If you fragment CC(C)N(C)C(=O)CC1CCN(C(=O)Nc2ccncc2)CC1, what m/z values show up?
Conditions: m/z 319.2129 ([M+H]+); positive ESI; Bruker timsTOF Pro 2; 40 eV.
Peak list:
mz: [121.040, 126.092, 82.066, 182.154, 199.181, 74.097, 225.161, 83.050, 140.108]
intensity: [100, 60, 21, 15, 6, 5, 5, 4, 3]
assignment: ["C6H5N2O+", "C7H12NO+", "C5H8N+", "C11H20NO+", "C11H23N2O+", "C4H12N+", "C12H21N2O2+", "C5H7O+", "C8H14NO+"]
CCS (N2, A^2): 179.2
